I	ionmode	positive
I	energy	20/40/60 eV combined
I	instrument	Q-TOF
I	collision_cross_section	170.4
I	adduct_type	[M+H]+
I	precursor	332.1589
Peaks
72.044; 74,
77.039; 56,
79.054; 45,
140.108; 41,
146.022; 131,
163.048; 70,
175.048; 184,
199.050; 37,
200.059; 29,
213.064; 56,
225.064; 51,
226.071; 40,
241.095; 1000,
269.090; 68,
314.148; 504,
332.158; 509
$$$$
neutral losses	H2O (water) to 314.148
formula	C15H20F3N3O2
groups	amide, alcohol, aniline nitrogen, pyridine, piperidine, trifluoromethyl
smiles	CN(C)C(=O)CC1(O)CCCN(c2ccc(C(F)(F)F)cn2)C1
